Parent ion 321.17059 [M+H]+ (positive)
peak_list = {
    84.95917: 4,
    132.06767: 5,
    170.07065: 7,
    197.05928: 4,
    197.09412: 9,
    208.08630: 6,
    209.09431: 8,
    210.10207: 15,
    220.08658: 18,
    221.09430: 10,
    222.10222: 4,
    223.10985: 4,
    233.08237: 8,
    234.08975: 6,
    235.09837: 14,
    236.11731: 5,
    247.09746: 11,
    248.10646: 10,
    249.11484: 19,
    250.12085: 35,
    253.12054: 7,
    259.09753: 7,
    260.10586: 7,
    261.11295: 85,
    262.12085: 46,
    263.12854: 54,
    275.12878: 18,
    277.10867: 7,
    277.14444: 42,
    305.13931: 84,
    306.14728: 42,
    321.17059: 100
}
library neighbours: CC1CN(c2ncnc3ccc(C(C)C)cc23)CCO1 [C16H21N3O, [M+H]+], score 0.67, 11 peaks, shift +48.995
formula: C19H20N4O
precursor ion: C19H21N4O+
groups: nitrile, benzene ring, pyridine, morpholine, imidazole
smiles: CC(C)c1cc(N2CCOCC2)n2c(nc3ccccc32)c1C#N
instrument: Orbitrap ID-X
collision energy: NCE 60
